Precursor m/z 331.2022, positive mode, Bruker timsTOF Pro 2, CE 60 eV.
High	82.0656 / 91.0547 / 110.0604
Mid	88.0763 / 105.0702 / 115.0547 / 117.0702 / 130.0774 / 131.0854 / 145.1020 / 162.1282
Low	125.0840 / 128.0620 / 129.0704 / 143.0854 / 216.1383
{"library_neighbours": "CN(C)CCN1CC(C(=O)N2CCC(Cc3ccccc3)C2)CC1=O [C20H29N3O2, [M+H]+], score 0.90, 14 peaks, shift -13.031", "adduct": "[M+H]+", "neutral_mass": "330.1943", "candidate_formulas": "C19H26N2O3 (+1.8 ppm), C9H24F2N8O3 (+3.0 ppm), C15H30F3O2P (+4.2 ppm), C17H23FN6 (-5.8 ppm), C12H23FN8O2 (+6.4 ppm); 26 CHNOPSFCl formulas within 10 ppm", "formula": "C19H26N2O3", "fragments": "110.0604 C6H8NO+; 91.0547 C7H7+; 82.0656 C5H8N+", "diagnostic_ions": "91.0547 = benzyl/tropylium", "smiles": "COCCN1CC(C(=O)N2CCC(Cc3ccccc3)C2)CC1=O"}
